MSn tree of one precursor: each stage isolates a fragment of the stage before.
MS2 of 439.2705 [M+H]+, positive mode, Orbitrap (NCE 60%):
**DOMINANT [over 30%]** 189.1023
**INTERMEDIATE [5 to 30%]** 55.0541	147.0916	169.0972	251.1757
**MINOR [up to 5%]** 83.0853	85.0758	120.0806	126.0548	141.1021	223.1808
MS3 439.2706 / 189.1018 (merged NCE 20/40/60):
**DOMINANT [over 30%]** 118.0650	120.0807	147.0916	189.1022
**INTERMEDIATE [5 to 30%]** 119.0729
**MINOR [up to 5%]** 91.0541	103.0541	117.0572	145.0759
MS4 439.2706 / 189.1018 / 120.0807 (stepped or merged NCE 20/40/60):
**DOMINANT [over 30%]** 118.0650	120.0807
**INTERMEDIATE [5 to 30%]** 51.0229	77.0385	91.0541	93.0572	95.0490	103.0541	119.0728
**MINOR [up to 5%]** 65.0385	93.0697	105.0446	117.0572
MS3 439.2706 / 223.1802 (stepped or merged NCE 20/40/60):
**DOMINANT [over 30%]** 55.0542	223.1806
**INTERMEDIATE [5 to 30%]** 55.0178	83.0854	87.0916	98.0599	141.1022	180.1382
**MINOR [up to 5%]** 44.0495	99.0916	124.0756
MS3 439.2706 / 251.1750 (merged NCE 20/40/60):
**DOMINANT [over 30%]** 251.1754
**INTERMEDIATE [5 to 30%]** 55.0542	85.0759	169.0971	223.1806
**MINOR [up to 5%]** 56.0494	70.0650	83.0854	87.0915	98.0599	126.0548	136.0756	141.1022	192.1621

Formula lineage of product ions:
C25H35N4O3+, minus C14H22N2O2 gives C11H13N2O+, minus C3H3NO gives C8H10N+
C25H35N4O3+, minus C12H12N2O2 gives C13H23N2O+
C25H35N4O3+, minus C11H12N2O gives C14H23N2O2+
Formula: C25H34N4O3
Name: 1-(1-ACETYL-2,3-DIHYDRO-1H-INDOL-5-YL)-4-(4-CYCLOHEXYLPIPERAZINE-1-CARBONYL)PYRROLIDIN-2-ONE
Smiles: CC(=O)N1CCc2cc(N3CC(C(=O)N4CCN(C5CCCCC5)CC4)CC3=O)ccc21
